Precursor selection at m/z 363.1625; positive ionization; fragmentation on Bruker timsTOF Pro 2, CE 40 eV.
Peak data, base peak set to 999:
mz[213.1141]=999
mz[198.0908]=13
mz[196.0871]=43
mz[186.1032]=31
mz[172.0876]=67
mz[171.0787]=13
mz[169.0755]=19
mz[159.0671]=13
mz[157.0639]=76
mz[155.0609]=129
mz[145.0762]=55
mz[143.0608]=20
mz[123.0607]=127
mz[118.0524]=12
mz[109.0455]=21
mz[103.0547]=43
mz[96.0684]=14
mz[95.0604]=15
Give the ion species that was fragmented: [M+H]+
Uncharged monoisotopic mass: 362.1543
What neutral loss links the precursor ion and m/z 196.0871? C9H10FNO
Which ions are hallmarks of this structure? 109.0455 = fluorobenzyl
Best-fit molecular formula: C21H19FN4O
Detected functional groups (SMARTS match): amide, nitrile, benzene ring, pyrazole, aryl fluoride
Name: N-[1-(4-cyanophenyl)-3,4-dimethyl-1H-pyrazol-5-yl]-3-(3-fluorophenyl)propanamide
SMILES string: Cc1nn(-c2ccc(C#N)cc2)c(NC(=O)CCc2cccc(F)c2)c1C
